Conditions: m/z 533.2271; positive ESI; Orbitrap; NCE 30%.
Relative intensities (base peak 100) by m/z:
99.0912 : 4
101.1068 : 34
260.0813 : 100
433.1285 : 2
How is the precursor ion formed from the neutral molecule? [M+H]+
Write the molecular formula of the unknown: C29H27F3N6O
Which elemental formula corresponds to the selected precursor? C29H28F3N6O+
What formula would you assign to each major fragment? 260.0813 C16H10N3O+, 101.1068 C5H13N2+, 99.0912 C5H11N2+
Notes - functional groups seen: amide, tertiary amine, benzene ring, pyridine, piperazine, pyrazole, trifluoromethyl
Assigned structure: Cc1ccc(C(=O)Nc2ccc(CN3CCN(C)CC3)c(C(F)(F)F)c2)cc1C#Cc1cnc2[nH]ncc2c1
